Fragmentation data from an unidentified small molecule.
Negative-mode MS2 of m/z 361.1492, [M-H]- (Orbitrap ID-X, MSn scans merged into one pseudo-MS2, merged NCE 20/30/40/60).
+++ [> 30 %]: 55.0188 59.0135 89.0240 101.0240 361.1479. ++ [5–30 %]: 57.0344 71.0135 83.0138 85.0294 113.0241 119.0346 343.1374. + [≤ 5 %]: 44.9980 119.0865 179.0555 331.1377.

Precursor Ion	C16H25O9-
Fragments	101.0240 C4H5O3-; 89.0240 C3H5O3-; 71.0135 C3H3O2-; 59.0135 C2H3O2-; 55.0188 C3H3O-
Formula	C16H26O9
Rdbe	4
Smiles	CC1=C(COC2OC(CO)C(O)C(O)C2O)C(C(CO)C(=O)O)CC1
